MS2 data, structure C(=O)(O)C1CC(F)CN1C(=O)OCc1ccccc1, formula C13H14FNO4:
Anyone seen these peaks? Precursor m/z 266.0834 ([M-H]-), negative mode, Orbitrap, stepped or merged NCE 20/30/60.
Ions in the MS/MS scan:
<mz>41.9980</mz><i>2</i> CNO-;<mz>66.0343</mz><i>19</i> C4H4N-;<mz>68.0500</mz><i>3</i> C4H6N-;<mz>96.0448</mz><i>3</i> C5H6NO-;<mz>107.0496</mz><i>100</i> C7H7O-;<mz>110.0241</mz><i>2</i> C5H4NO2-;<mz>121.0288</mz><i>4</i>;<mz>134.0365</mz><i>3</i> C8H6O2-;<mz>135.0444</mz><i>26</i> C8H7O2-;<mz>138.0189</mz><i>16</i> C6H4NO3-;<mz>151.0391</mz><i>2</i>;<mz>158.0250</mz><i>18</i>;<mz>184.0761</mz><i>2</i> C12H10NO-;<mz>202.0864</mz><i>44</i> C12H12NO2-;<mz>246.0760</mz><i>12</i> C13H12NO4-;<mz>266.0822</mz><i>33</i> C13H13FNO4-
